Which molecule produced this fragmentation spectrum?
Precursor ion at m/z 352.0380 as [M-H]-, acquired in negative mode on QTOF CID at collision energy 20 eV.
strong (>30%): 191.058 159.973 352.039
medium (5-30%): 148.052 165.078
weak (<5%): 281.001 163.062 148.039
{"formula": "C14H13Cl2N5O2", "groups": "amide; aniline nitrogen; benzene ring; aryl chloride", "smiles": "CN(CC(=O)Nc1ccc(Cl)c(Cl)c1)C(=O)c1nccnc1N", "name": "2-[1-(3-aminopyrazin-2-yl)-N-methylformamido]-N-(3,4-dichlorophenyl)acetamide"}
